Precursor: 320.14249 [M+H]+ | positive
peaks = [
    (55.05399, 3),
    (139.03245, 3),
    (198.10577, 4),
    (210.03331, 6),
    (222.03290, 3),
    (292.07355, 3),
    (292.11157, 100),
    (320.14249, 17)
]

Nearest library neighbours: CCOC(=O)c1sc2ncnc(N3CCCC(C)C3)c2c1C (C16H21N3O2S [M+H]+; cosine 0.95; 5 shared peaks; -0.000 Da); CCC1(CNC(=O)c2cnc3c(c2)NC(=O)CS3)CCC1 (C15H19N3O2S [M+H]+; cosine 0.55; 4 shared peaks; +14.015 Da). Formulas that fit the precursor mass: C16H21N3O2S (-0.7 ppm), C13H25ClF3NS (+1.2 ppm), C13H19F2N3O4 (+2.7 ppm); 22 CHNOPSFCl formulas within 5 ppm. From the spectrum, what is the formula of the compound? C16H21N3O2S. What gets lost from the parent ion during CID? C2H4 (ethylene) to 292.11157. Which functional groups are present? amide, tertiary amine, piperazine, furan, thiophene. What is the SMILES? c1(C(=O)NCC(c2ccsc2)N2CCN(C)CC2)ccco1. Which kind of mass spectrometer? Orbitrap ID-X. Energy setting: NCE 45%.
